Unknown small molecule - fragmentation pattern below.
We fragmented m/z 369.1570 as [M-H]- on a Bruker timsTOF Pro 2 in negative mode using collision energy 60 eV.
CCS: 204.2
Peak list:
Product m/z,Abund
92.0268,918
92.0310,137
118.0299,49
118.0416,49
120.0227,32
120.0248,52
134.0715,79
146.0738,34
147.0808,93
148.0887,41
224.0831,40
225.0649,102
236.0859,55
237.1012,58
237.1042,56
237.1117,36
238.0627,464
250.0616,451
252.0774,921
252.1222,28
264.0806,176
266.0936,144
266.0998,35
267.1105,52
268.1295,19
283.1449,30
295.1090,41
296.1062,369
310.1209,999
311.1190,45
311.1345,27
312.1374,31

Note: [M-H]- assumed; M = 369.1570 + 1.0073 = 370.1643 Da.
A 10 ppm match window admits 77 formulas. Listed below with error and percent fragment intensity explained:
C19H22N4O4 +0.5 ppm, 96%
C12H22N10O2S -1.4 ppm, 97%
C12H19FN10O3 +4.6 ppm, 96%
Coverage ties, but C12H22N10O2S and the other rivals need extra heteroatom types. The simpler C19H22N4O4 is right (+0.5 ppm; RDBE 11).
Interpretation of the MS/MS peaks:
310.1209 C17H16N3O3-, loss of C2H5NO
296.1062 C16H14N3O3-, loss of C3H7NO
252.0774 C14H10N3O2-, loss of C5H11NO2
250.0616 C14H8N3O2-, loss of C5H13NO2
238.0627 C13H8N3O2-, loss of C6H13NO2
Annotated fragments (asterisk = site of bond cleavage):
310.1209 *Oc1ccc(C(=O)Nc2ccc(N3CCOCC3)nc2C)cc1
296.1062 *Oc1ccc(C(=O)Nc2ccc(N3CCOCC3)nc2*)cc1
The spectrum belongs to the C19H22N4O4 compound Cc1nc(N2CCOCC2)ccc1NC(=O)c1ccc(OCC(N)=O)cc1.
